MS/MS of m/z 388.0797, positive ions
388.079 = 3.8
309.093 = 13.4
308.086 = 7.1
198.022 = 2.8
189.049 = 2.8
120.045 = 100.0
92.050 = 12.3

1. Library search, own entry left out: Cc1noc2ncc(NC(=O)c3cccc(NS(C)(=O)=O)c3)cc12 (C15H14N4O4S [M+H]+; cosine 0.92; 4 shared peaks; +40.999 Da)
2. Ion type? [M+H]+
3. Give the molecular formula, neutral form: C18H17N3O3S2
4. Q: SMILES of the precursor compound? CS(=O)(=O)Nc1cccc(C(=O)Nc2ccc3nc(C4CC4)sc3c2)c1
5. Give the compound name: N-(2-cyclopropyl-1,3-benzothiazol-6-yl)-3-methanesulfonamidobenzamide
6. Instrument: Bruker timsTOF Pro 2
7. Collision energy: 40 eV
8. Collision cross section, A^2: 200.4
